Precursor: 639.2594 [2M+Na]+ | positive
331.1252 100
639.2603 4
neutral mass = 308.1348
formula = C13H19F3N2O3
instrument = Bruker timsTOF Pro 2
collision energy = 20/40/60 eV combined
ccs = 222.0
